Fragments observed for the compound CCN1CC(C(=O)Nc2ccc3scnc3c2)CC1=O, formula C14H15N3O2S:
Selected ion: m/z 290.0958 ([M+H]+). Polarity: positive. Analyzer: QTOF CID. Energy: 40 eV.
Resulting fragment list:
strong (>30%): 205.044 151.033
medium (5-30%): 84.045 112.076 152.017 233.039 163.033 149.018
weak (<5%): 187.033 177.012 150.025
Collision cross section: 173.7
